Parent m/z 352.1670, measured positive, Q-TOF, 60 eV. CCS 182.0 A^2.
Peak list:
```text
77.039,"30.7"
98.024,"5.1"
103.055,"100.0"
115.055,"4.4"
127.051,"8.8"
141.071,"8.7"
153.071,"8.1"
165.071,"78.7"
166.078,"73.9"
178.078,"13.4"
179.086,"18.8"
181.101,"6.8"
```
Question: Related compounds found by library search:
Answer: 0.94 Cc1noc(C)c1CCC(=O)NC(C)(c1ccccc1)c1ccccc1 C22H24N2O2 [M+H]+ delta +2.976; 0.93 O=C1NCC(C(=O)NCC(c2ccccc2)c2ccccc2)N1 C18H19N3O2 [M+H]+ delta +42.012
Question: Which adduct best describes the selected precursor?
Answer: [M+H]+
Question: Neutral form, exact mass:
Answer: 351.1583
Question: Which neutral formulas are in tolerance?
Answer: C10H22FN9O2S (-1.1 ppm), C20H21N3O3 (+4.1 ppm), C17H22F5NO (-6.9 ppm); 49 CHNOPSFCl formulas within 10 ppm
Question: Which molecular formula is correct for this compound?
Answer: C20H21N3O3
Question: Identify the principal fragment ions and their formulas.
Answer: 181.101 C14H13+, 179.086 C14H11+, 178.078 C14H10+, 127.051 C5H7N2O2+, 103.055 C8H7+, 98.024 C4H4NO2+, 77.039 C6H5+
Question: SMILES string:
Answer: O=C(CN1C(=O)CCNC1=O)NC(Cc1ccccc1)c1ccccc1
